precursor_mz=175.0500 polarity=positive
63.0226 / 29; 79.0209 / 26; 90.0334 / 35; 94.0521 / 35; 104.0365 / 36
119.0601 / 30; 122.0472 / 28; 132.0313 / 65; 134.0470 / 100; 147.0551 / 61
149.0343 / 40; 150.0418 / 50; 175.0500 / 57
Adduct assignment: [M+H-H2O]+. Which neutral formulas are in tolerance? C7H10F2N2S (+0.1 ppm), C9H8N2O3 (-1.1 ppm). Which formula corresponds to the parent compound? C9H8N2O3. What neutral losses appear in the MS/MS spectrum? C2H2 (acetylene) to 149.0343; CO (carbon monoxide) to 147.0551. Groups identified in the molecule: carboxylic acid; methoxy; pyridine; imidazole. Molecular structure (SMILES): COc1ccn2ccnc2c1C(=O)O. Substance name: 7-METHOXYIMIDAZO[1,2-A]PYRIDINE-8-CARBOXYLIC ACID. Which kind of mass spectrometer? Orbitrap ID-X. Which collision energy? merged NCE 20/45/60.
